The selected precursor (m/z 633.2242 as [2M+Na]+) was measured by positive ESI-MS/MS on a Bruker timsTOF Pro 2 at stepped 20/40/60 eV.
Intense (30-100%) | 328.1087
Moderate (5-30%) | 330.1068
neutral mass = 305.1183
formula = C17H20ClNO2
